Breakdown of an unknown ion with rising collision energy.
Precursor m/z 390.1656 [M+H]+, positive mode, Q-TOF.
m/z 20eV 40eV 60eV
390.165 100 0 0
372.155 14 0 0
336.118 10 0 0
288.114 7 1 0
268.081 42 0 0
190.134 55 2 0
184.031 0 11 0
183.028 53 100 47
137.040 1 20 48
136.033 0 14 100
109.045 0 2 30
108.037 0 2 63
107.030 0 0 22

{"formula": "C20H24FN3O2S", "smiles": "CSCc1cc(C(=O)NC2CCOC2c2cnn(CC3CC3)c2)ccc1F"}
